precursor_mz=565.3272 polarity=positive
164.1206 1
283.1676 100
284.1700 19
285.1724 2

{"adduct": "[2M+H]+", "formula": "C15H18N6", "precursor_ion": "C30H37N12+", "rdbe": "10", "smiles": "CCc1nnc2n1CC(CNc1ccc(C#N)cn1)CC2", "instrument": "Bruker timsTOF Pro 2", "collision_energy": "40 eV", "ccs": "225.4"}
